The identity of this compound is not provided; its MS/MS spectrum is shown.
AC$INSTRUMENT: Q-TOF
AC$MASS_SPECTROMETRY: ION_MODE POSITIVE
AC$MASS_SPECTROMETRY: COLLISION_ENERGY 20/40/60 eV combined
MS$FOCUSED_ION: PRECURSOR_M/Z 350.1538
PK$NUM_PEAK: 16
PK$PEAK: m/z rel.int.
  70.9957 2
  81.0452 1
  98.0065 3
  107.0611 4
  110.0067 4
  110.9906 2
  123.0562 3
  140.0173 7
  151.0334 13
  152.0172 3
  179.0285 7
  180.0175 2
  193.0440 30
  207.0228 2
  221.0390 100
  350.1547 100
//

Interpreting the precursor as [M+H]+ gives M = 350.1538 - 1.0073, i.e. 349.1465 Da.
Even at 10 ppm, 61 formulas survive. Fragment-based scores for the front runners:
C11H22F3N3O6 +1.3 ppm, 75%
C17H23N3O3S +1.5 ppm, 98%
C16H25ClFNO4 +2.6 ppm, 76%
C12H24ClN7OS +3.9 ppm, 79%
Fragment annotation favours C17H23N3O3S, with a +1.5 ppm error and RDBE of 8.
Main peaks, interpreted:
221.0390 C10H9N2O2S+, loss of C7H15NO
193.0440 C9H9N2OS+, loss of C8H15NO2
179.0285 C8H7N2OS+, loss of C9H17NO2
151.0334 C7H7N2S+, loss of C10H17NO3
110.0067 C5H4NS+, loss of C12H20N2O3
Observed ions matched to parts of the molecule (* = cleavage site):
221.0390 *C(=O)c1sc(-c2c(C)noc2C)nc1C
193.0440 *c1sc(-c2c(C)noc2C)nc1C
With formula C17H23N3O3S, the structure that explains the spectrum is CCOCC1CCN(C(=O)c2sc(-c3c(C)noc3C)nc2C)C1.
